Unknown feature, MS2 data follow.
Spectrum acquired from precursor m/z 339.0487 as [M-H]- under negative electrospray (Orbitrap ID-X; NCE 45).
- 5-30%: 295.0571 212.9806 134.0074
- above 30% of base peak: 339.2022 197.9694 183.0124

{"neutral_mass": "340.0551", "formula": "C14H16N2O4S2", "smiles": "CCC1C(C(=O)O)CCN1S(=O)(=O)c1cnc2ccsc2c1"}
